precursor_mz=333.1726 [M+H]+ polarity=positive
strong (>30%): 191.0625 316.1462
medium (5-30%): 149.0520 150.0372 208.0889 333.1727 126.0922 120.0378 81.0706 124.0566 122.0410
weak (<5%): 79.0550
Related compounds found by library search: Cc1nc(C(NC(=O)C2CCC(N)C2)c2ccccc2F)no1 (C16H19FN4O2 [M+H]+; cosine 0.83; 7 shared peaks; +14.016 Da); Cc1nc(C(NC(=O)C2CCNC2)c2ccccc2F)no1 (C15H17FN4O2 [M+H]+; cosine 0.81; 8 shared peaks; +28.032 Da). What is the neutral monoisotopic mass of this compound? 332.1649. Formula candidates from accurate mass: C17H21FN4O2 (+1.4 ppm), C11H23F3N4O4 (-5.5 ppm), C11H26ClFN4O4 (+8.0 ppm); 40 CHNOPSFCl formulas within 10 ppm. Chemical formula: C17H21FN4O2. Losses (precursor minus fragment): H3N (ammonia) to 316.1462. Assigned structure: Cc1nc(C(NC(=O)C2CCCC(N)C2)c2ccccc2F)no1. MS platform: Bruker timsTOF Pro 2. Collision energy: stepped 20/40/60 eV. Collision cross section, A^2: 182.1.
